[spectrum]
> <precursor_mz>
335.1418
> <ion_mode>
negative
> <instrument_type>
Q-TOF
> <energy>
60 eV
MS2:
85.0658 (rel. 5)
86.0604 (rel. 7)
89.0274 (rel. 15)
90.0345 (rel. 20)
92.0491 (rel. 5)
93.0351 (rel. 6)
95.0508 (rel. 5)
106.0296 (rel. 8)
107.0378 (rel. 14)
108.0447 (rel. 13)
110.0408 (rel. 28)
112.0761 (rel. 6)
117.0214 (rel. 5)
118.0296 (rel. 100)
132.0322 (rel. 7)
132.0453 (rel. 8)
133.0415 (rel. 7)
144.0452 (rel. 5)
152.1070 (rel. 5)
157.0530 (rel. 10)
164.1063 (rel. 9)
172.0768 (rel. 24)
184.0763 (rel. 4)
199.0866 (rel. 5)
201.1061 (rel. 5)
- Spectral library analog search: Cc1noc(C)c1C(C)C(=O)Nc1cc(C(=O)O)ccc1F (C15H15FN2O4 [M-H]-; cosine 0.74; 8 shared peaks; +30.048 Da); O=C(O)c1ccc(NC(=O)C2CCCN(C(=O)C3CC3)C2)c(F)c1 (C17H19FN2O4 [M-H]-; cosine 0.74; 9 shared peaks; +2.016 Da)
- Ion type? [M-H]-
- Formulas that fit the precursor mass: C10H21FN8O2S (-0.4 ppm), C8H23F2N6O4P (+1.3 ppm), C17H21FN2O4 (+1.6 ppm), C12H21F5N2O3 (+5.5 ppm); 51 CHNOPSFCl formulas within 10 ppm
- Composition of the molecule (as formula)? C17H21FN2O4
- Fragment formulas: 172.0768 C11H10NO-; 118.0296 C7H4NO-; 110.0408 C6H5FN-; 90.0345 C6H4N-; 89.0274 C6H3N-
- Please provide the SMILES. CC(C)C(=O)N1CCC(C(=O)Nc2ccc(C(=O)O)cc2F)CC1
